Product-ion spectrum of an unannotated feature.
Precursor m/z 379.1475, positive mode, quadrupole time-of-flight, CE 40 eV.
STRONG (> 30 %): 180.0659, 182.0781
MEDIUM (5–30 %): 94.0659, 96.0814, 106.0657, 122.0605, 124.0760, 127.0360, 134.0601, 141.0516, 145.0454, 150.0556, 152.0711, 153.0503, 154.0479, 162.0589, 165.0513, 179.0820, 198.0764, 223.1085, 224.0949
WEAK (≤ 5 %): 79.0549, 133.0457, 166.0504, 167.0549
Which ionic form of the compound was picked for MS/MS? [M+H]+
Neutral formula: C19H20F2N2O4
Predicted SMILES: c1c(C2CN(C(=O)c3coc(C4CCOCC4)n3)CCO2)ccc(F)c1F
So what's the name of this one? 2-(3,4-difluorophenyl)-4-[2-(oxan-4-yl)-1,3-oxazole-4-carbonyl]morpholine
